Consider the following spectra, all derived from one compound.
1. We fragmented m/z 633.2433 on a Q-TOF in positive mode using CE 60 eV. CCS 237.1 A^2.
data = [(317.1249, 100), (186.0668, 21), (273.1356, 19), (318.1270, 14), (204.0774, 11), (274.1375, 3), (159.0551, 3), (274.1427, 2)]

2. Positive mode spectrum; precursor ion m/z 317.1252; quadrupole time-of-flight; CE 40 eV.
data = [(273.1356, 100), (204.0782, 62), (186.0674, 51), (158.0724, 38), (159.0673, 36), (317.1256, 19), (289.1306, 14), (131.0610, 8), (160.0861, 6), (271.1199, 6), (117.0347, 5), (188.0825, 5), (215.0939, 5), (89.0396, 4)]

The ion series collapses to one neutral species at 316.1180 from 633.2433 as [2M+H]+, 316.1179 from 317.1252 as [M+H]+.
1. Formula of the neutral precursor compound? C15H16N4O4
2. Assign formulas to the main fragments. from the [2M+H]+ precursor, 317.1249 C15H17N4O4+; 273.1356 C14H17N4O2+; 186.0668 C10H8N3O+
3. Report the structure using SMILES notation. Cc1cc(-n2cncn2)ccc1C(=O)N1CCOCC1C(=O)O
